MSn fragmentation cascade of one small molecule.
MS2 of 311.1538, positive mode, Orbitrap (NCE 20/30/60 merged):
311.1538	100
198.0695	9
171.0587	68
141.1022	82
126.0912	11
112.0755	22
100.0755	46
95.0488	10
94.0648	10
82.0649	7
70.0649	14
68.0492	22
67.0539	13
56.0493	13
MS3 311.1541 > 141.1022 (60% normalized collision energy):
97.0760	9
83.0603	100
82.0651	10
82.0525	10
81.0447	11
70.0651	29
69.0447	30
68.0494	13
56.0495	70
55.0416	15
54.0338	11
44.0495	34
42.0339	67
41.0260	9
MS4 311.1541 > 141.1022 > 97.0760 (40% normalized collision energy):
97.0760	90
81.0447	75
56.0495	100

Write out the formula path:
C14H23N4O2S+ -(C7H10N2OS)-> C7H13N2O+ -(C2H4O)-> C5H9N2+
Which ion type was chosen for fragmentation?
[M+H]+
Composition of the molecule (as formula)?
C14H22N4O2S
Structure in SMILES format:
C1CC(c2nsc(N3CC(N4CCOCC4)C3)n2)CCO1
